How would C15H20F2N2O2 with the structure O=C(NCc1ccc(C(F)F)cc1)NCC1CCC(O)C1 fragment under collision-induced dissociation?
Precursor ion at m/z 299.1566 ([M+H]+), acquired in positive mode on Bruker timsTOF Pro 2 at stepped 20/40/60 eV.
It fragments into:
S (above 30% of base peak): 81.0708 [C6H9+] / 98.0970 [C6H12N+] / 141.0515 [C8H7F2+] / 281.1465 [C15H19F2N2O+]. M (5-30%): 79.0552 / 91.0547 [C7H7+] / 116.1076 [C6H14NO+] / 158.0781 [C8H10F2N+] / 299.1569 [C15H21F2N2O2+]. W (below 5%): 77.0394 / 101.0390 [C8H5+].
Collision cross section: 169.2
